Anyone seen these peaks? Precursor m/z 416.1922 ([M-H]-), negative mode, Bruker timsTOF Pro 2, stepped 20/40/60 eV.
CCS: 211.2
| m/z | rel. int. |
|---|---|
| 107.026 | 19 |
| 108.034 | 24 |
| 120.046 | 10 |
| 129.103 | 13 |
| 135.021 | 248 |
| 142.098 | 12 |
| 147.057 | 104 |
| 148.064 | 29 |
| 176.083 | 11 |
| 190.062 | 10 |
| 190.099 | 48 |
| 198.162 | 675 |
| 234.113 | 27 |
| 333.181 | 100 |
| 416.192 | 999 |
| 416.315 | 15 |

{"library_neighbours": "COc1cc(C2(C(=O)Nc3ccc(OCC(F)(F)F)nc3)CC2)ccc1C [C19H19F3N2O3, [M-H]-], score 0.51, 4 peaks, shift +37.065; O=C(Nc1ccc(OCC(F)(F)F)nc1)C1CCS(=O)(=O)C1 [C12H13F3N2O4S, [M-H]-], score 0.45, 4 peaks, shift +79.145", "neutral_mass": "417.1988", "candidate_formulas": "C18H26F3N5O3 (+1.7 ppm), C16H28F5N5S (+2.2 ppm), C21H31N5S2 (-6.3 ppm), C17H32N5O3PS (+7.5 ppm), C13H33Cl2N9S (+9.1 ppm); 98 CHNOPSFCl formulas within 10 ppm", "formula": "C18H26F3N5O3", "precursor_ion": "C18H25F3N5O3-", "fragments": "198.162 C10H20N3O-, 190.099 C10H12N3O-, 147.057 C8H7N2O-", "rdbe": "7", "groups": "amide; tertiary amine; urea; pyridine; piperazine; trifluoromethyl", "smiles": "CCC(C)NC(=O)CN1CCN(C(=O)Nc2ccc(OCC(F)(F)F)nc2)CC1"}
